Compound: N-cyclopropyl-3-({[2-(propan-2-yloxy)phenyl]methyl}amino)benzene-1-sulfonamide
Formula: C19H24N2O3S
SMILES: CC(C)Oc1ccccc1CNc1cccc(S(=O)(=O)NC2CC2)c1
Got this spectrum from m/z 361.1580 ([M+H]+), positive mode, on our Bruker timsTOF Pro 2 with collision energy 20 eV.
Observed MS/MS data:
mz,intensity,formula
361.159,41,C19H25N2O3S+
193.087,66,
152.055,100,C8H10NS+
131.049,49,C9H7O+
121.087,4,
